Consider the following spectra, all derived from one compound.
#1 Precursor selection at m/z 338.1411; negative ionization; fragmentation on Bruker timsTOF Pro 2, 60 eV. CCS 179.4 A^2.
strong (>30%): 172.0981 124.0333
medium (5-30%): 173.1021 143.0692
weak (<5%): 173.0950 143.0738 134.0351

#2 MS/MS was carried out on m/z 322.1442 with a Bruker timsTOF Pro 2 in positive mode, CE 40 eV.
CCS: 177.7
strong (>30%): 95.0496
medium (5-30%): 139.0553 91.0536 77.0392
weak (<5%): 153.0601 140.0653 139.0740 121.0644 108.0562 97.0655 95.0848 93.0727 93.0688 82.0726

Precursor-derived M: 339.1484 from 338.1411 as [M-H]-; 339.1475 from 322.1442 as [M+H-H2O]+.
Formula	C17H22FNO5
Fragments	from the [M-H]- precursor, 143.0738 C10H9N-; 143.0692 C7H11O3-; 134.0351 C8H6O2-
Smiles	COc1ccc(CC(=O)NCC(C(=O)O)C2CCOCC2)cc1F
Name	3-[2-(3-fluoro-4-methoxyphenyl)acetamido]-2-(oxan-4-yl)propanoic acid
